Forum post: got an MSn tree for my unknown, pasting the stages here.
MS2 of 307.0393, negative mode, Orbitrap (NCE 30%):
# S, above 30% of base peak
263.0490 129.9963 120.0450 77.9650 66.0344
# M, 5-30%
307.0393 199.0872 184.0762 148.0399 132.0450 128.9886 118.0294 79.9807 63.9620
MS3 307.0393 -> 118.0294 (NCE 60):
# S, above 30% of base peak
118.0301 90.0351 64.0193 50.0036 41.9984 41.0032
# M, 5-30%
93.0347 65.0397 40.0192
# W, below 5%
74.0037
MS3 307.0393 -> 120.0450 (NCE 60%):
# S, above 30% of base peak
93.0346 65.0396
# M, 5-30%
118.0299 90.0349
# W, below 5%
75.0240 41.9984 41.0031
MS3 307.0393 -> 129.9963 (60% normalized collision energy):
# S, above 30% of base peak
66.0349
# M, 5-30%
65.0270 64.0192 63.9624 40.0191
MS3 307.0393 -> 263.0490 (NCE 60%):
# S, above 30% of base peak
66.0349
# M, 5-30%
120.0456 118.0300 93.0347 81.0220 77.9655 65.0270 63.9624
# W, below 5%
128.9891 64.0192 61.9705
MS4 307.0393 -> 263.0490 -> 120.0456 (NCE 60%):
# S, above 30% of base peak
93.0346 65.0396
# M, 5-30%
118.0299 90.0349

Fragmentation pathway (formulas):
C13H11N2O5S- -(C6H7NO4S)-> C7H4NO-
C13H11N2O5S- -(C6H5NO4S)-> C7H6NO-
C13H11N2O5S- -(C9H7NO3)-> C4H4NO2S-
C13H11N2O5S- -(CO2)-> C12H11N2O3S- -(C5H5NO2S)-> C7H6NO-
Question: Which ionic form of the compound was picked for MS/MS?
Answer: [M-H]-
Question: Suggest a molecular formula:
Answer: C13H12N2O5S
Question: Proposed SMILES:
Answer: c1c(S(=O)(=O)NC2COc3ccccc32)c[nH]c1C(=O)O
